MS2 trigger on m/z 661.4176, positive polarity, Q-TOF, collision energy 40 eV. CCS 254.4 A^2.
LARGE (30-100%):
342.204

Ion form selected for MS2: [2M+Na]+
Neutral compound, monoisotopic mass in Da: 319.2147
Which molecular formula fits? C19H29NO3
What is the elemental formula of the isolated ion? C38H58N2NaO6+
